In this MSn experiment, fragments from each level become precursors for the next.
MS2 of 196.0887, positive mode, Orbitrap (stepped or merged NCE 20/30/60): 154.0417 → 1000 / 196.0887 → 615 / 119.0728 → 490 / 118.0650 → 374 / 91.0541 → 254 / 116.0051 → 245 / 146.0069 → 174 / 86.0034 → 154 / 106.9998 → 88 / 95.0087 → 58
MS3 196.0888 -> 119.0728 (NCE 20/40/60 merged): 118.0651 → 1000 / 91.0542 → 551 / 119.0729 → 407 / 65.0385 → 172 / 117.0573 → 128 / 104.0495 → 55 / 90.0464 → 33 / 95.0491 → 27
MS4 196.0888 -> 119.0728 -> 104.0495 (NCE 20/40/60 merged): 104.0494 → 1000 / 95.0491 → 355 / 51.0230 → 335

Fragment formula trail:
C11H15ClN+ -(C3H6Cl)-> C8H9N+ -(CH3)-> C7H6N+
Q: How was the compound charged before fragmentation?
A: [M+H-H2O]+
Q: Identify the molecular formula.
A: C11H16ClNO
Q: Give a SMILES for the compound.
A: CC(C)NCC(O)c1ccccc1Cl
Q: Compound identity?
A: Clorprenaline
